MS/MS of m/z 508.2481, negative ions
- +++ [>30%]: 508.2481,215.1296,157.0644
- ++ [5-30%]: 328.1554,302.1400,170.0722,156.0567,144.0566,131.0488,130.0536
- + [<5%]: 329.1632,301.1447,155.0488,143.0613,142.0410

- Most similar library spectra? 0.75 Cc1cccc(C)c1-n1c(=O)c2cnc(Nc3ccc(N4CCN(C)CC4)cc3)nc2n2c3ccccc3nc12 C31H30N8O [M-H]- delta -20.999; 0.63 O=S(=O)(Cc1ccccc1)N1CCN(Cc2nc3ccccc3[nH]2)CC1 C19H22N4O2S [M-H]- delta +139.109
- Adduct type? [M-H]-
- Which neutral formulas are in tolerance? C24H41ClFNO7 (-0.4 ppm), C17H35N9O9 (-0.8 ppm), C22H41Cl2F4N3O (-1.8 ppm), C26H35N7O2S (-3.8 ppm), C17H40FN5O9S (+4.5 ppm); 108 CHNOPSFCl formulas within 5 ppm
- Empirical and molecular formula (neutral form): C26H35N7O2S
- What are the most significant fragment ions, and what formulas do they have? 143.0613 C9H7N2-; 130.0536 C8H6N2-
- What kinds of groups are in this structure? tertiary amine; aniline nitrogen; sulfonamide; benzene ring; piperazine; pyrimidine
- Resolved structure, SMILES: N1(C)CCN(c2ccc(Nc3ncc(C)c(Nc4cccc(S(=O)(=O)NC(C)(C)C)c4)n3)cc2)CC1
- Which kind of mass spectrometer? Orbitrap ID-X, MSn scans merged into one pseudo-MS2
- Energy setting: stepped or merged NCE 20/40/60
